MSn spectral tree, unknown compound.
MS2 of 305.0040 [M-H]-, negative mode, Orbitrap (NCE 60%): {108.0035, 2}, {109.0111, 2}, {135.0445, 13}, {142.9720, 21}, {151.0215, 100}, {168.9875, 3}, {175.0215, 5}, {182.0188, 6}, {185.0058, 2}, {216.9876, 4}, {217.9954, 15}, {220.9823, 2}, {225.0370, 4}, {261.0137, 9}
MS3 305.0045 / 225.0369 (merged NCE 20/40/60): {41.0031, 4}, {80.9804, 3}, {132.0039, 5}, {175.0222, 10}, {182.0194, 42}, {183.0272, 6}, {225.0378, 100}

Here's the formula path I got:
C15H10ClO3S-, minus CHClO2 gives C14H9OS-
FORMULA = C15H11ClO3S
SMILES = CC(=O)c1ccc(Sc2ccc(Cl)cc2C(=O)O)cc1
NAME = 2-[(4-acetylphenyl)sulfanyl]-5-chlorobenzoic acid
